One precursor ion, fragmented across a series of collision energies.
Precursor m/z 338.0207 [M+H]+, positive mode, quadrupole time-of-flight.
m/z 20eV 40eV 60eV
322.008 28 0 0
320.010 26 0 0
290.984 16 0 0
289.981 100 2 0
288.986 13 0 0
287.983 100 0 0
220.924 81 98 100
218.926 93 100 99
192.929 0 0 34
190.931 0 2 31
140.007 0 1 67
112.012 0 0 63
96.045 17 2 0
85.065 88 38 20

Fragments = 320.010 C12H13BrF2NO2+, 287.983 C11H9BrF2NO+, 218.926 C7H2BrF2O+, 190.931 C6H2BrF2+, 140.007 C7H2F2O+, 112.012 C6H2F2+, 96.045 C5H6NO+, 85.065 C5H9O+
Formula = C12H14BrF2NO3
Smiles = Fc1cc(Br)cc(F)c1C(=O)NCC(C)(O)COC
